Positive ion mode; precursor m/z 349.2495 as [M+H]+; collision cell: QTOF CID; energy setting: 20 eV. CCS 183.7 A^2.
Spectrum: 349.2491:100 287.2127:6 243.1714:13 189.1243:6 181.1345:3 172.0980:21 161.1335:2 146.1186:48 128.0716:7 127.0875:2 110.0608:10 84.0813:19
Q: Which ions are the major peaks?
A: 243.1714 C12H23N2O3+; 172.0980 C8H14NO3+; 146.1186 C7H16NO2+; 110.0608 C6H8NO+; 84.0813 C5H10N+
Q: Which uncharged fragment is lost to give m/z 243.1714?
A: C8H10
Q: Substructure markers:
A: 84.0813 = tetrahydropyridinium (piperidine type)
Q: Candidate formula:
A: C20H32N2O3
Q: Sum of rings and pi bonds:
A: 6
Q: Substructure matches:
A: alcohol; urea; benzene ring; piperidine
Q: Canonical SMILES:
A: Cc1ccc(C(C)(C)CNC(=O)N2CCC(OCCO)CC2)c(C)c1
